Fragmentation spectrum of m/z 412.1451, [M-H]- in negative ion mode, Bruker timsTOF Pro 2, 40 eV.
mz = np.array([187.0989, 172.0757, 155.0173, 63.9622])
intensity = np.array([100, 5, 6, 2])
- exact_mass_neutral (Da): 413.1522
- So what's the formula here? C20H23N5O3S
- MS2 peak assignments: 187.0989 C10H11N4-, 155.0173 C7H7O2S-
- What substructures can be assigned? sulfone; urea; benzene ring; pyridine; pyrazole
- Tentative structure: Cc1cc(C)n(-c2ccc(NC(=O)NCCS(=O)(=O)Cc3ccccc3)cn2)n1
